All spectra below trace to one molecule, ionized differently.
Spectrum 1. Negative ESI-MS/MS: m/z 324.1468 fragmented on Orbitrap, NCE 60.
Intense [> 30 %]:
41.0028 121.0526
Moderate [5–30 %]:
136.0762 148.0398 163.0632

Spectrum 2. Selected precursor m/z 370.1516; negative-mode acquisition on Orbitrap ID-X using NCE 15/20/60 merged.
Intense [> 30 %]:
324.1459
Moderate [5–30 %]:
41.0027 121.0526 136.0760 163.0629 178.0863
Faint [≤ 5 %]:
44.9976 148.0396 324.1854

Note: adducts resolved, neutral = 325.1541 from 324.1468 as [M-H]-; 325.1534 from 370.1516 as [M+HCOO]-.
What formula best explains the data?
C17H19N5O2
Q: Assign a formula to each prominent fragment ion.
from the [M+HCOO]- precursor, 324.1459 C17H18N5O2-; 41.0027 C2HO-
Propose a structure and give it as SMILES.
C(CC(=O)Nc1ccc(OC)cc1C)Nc1cnc2cnccn12
Proper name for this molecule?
3-({IMIDAZO[1,2-A]PYRAZIN-3-YL}AMINO)-N-(4-METHOXY-2-METHYLPHENYL)PROPANAMIDE
